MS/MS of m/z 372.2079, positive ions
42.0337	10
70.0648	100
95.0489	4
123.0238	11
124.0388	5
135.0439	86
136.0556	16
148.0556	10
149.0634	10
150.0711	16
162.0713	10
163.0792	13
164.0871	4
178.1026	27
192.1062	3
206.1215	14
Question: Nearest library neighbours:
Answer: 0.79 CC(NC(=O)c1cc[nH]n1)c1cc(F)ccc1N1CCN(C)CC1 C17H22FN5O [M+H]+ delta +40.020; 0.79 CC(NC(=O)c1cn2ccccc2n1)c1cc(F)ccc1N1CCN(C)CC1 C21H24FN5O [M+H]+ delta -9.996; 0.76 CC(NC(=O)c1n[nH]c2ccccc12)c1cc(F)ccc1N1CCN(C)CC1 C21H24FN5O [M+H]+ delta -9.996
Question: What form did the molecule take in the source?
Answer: [M+H]+
Question: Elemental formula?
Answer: C21H26FN3O2
Question: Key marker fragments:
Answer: 135.0439 = methylenedioxybenzyl or methoxybenzoyl
Question: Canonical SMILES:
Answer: COc1ccccc1C(=O)NC(C)c1cc(F)ccc1N1CCN(C)CC1
Question: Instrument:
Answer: Orbitrap ID-X
Question: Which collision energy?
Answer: 60% (normalized)
